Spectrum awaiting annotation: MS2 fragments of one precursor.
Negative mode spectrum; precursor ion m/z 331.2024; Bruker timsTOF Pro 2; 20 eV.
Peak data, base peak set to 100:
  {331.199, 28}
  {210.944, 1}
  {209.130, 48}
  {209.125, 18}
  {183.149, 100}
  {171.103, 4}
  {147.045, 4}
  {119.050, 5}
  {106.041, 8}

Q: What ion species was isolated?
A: [M-H]-
Q: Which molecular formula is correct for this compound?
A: C19H28N2O3
Q: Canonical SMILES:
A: CCCNC(=O)C1(NC(=O)Cc2ccccc2OC)CCCCC1
